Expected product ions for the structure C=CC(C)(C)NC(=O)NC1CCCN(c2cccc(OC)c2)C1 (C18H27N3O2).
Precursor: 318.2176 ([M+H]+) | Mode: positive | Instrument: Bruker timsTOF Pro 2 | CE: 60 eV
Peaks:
134.061,100.0 [C8H8NO+] 162.092,78.5 [C10H12NO+] 175.100,70.9 [C11H13NO+] 147.105,66.8 [C10H13N+] 107.050,66.4 [C7H7O+] 190.124,65.3 [C12H16NO+] 146.097,57.9 [C10H12N+] 160.077,49.3 [C10H10NO+] 188.108,40.8 [C12H14NO+] 77.040,28.6 [C6H5+] 148.076,25.9 [C9H10NO+] 118.066,24.9 [C8H8N+]
Collision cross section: 186.7
